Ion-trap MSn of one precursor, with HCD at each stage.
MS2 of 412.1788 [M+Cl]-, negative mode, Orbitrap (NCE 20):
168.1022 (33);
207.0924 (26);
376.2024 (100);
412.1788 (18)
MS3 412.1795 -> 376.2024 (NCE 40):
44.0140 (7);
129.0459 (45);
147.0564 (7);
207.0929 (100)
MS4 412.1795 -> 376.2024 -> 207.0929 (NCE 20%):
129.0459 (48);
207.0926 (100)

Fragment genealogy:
C23H27ClN3O2- -(ClH)-> C23H26N3O2- -(C9H15NO2)-> C14H11N2-
What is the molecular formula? C23H27N3O2
Translate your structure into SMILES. O=C(NC1CCCCCC1CO)C(c1ccccc1)n1cnc2ccccc21
